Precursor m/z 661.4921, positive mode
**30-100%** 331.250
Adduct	[2M+H]+
Neutral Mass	330.2420
Formula	C19H30N4O
Fragments	331.250 C19H31N4O+
Instrument	Bruker timsTOF Pro 2
Collision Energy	20 eV
Ccs	261.5
